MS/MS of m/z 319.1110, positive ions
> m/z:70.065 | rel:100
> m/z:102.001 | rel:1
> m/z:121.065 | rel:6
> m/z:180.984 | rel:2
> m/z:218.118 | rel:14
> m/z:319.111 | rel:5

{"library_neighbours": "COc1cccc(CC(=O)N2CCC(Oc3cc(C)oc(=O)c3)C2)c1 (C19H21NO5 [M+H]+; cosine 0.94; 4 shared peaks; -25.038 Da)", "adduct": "[M+H]+", "formula": "C16H18N2O3S", "fragments": "218.118 C13H16NO2+, 121.065 C8H9O+, 70.065 C4H8N+", "diagnostic_ions": "70.065 = pyrrolinium (proline/pyrrolidine immonium)", "rdbe": "9", "smiles": "COc1ccccc1CC(=O)N1CCC(Oc2nccs2)C1", "instrument": "Orbitrap ID-X", "collision_energy": "NCE 20%"}
